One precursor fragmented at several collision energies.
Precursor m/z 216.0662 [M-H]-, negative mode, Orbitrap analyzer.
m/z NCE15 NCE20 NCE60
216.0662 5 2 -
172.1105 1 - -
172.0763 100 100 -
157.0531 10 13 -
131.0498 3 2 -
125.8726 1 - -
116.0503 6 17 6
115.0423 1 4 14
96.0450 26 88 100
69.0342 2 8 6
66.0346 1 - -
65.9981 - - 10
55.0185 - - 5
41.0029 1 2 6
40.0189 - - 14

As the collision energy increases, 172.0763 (C11H10NO-) gives way to 96.0450 (C5H6NO-) as the dominant ion.
- Note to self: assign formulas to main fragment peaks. 172.0763 C11H10NO-; 157.0531 C10H7NO-; 116.0503 C8H6N-; 115.0423 C8H5N-; 96.0450 C5H6NO-; 65.9981 C3NO-
- State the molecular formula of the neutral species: C12H11NO3
- Proposed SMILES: c1(CC)onc(-c2ccccc2)c1C(=O)O
